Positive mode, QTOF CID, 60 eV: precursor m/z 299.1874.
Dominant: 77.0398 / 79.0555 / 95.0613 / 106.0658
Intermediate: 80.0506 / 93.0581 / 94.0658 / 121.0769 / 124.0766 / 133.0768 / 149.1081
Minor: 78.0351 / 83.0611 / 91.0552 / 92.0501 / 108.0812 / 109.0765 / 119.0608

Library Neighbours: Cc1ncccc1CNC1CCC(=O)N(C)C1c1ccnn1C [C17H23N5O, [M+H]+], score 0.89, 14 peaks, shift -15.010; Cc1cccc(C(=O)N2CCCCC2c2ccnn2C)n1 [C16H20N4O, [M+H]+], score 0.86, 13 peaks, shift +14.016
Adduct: [M+H]+
Formula: C17H22N4O
Fragments: 106.0658 C7H8N+; 95.0613 C5H7N2+; 77.0398 C6H5+
Groups: amide, pyridine, piperidine, pyrazole
Smiles: C1CCC(c2cc(C)n[nH]2)N(C(=O)c2cc(CC)ccn2)C1
